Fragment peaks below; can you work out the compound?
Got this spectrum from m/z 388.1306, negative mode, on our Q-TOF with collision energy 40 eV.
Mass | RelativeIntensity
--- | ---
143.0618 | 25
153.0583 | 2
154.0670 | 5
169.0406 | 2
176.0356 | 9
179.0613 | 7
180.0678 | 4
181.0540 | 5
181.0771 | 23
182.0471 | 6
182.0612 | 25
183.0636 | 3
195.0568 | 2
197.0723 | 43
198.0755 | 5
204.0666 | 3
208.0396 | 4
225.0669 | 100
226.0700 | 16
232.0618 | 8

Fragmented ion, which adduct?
[M-H]-
Give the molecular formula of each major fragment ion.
232.0618 C12H10NO4-, 225.0669 C13H9N2O2-, 197.0723 C12H9N2O-, 182.0612 C12H8NO-, 181.0771 C12H9N2-, 179.0613 C12H7N2-, 176.0356 C9H6NO3-, 143.0618 C9H7N2-
How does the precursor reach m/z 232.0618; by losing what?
C10H8N2
What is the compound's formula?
C22H19N3O4
Connectivity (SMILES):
O=C(Nc1cccc2ncccc12)C1CC(=O)N(c2ccc3c(c2)OCCO3)C1
